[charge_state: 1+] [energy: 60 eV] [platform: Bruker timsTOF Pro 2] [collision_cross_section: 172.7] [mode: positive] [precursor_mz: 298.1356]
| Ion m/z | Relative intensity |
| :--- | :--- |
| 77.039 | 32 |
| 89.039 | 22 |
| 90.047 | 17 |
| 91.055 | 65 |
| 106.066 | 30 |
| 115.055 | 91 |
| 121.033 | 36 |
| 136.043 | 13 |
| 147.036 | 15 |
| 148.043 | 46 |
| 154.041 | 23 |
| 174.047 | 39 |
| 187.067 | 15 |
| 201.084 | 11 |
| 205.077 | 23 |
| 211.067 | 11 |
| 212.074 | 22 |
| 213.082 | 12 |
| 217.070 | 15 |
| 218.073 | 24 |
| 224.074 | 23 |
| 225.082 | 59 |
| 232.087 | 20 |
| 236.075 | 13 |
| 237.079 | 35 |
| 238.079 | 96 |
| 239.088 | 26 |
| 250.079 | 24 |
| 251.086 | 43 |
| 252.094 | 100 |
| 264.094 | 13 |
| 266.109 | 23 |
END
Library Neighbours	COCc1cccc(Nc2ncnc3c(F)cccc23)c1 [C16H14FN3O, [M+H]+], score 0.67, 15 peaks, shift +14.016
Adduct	[M+H]+
Neutral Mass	297.1277
Candidate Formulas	C17H16FN3O (+2.0 ppm), C10H24N3O3PS (+2.4 ppm), C9H15N9O3 (-4.9 ppm); 27 CHNOPSFCl formulas within 10 ppm
Formula	C17H16FN3O
Precursor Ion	C17H17FN3O+
Fragments	252.094 C15H11FN3+; 250.079 C15H9FN3+; 238.079 C14H9FN3+; 148.043 C8H5FN2+; 115.055 C9H7+
Rdbe	11
Smiles	OCCCc1cccc(Nc2ncnc3c(F)cccc23)c1
